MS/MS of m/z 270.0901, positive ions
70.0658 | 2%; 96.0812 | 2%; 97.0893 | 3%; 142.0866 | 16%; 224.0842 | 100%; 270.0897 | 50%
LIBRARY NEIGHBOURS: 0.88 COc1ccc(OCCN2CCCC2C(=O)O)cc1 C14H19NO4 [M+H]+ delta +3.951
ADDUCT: [M+H]+
CANDIDATE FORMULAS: C8H13F2N3O5 (+1.8 ppm), C13H16ClNO3 (+3.5 ppm), C11H12FN3O4 (+6.1 ppm), C9H20NO4PS (-8.3 ppm), C7H14F2N5O2P (-9.3 ppm); 27 CHNOPSFCl formulas within 10 ppm
FORMULA: C13H16ClNO3
NEUTRAL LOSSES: CH2O2 (formic acid (or H2O + CO)) to 224.0842
SMILES: O=C(O)C1CCCN1CCOc1ccc(Cl)cc1
INSTRUMENT: Bruker timsTOF Pro 2
COLLISION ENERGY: 20 eV
